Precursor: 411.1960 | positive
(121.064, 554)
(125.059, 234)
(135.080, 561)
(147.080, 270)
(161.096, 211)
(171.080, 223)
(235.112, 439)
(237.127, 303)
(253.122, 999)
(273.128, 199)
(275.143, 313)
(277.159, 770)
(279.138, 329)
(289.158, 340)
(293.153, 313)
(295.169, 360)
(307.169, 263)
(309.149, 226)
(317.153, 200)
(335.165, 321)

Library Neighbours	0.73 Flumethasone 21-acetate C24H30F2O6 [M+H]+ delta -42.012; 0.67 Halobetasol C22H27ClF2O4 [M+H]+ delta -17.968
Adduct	[M+H]+
Candidate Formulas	C22H28F2O5 (-4.3 ppm), C12H27ClN10O4 (-4.4 ppm), C23H26F4O2 (+4.5 ppm), C13H30F3N4O5P (-4.6 ppm); 62 CHNOPSFCl formulas within 5 ppm
Formula	C22H28F2O5
Rdbe	8
Smiles	FC12C(O)CC3(C)C(CC(C)C3(O)C(=O)CO)C1CC(F)C1=CC(=O)C=CC12C
Instrument	Orbitrap ID-X
Collision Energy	NCE 20%
